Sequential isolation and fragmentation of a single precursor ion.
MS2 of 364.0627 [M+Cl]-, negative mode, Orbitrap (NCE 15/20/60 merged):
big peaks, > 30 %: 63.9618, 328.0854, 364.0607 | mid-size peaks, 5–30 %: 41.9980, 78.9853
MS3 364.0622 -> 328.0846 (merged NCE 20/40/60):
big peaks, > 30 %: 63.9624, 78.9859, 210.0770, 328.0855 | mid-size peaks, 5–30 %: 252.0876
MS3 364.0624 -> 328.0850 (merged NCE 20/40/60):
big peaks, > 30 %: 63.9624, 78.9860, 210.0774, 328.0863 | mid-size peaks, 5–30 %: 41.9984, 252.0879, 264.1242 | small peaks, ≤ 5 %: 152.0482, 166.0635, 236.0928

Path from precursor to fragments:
C14H19ClNO6S- -(ClH)-> C14H18NO6S-
C14H19ClNO6S- -(ClH)-> C14H18NO6S-
- Proposed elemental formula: C14H19NO6S
- Predicted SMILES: COc1cc(C(=O)NC2CCS(=O)(=O)C2)cc(OC)c1OC
